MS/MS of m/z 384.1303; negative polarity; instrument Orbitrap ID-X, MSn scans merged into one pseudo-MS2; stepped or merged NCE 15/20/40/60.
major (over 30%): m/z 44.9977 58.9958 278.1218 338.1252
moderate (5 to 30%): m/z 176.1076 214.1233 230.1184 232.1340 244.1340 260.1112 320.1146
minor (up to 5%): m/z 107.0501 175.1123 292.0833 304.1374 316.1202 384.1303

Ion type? [M+HCOO]-. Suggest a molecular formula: C17H25NO2S2. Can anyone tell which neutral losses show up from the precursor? CH2O2 (formic acid from the adduct) to 338.1252. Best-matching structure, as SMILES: CC(C)(C)c1ccc(C(=O)NCC2(O)CSCCSC2)cc1.
